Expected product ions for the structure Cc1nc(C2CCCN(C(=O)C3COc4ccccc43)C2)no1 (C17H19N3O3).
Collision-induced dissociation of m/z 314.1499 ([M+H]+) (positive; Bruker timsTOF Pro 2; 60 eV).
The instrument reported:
91.0548	999	C7H7+
126.1033	175	C6H12N3+
119.0497	127	C8H7O+
109.0765	63	C6H9N2+
139.0875	22	C7H11N2O+
